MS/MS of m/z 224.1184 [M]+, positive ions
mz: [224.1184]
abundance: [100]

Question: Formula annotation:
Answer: C14H14N3+
Question: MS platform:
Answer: Orbitrap ID-X
Question: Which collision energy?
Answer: NCE 20%
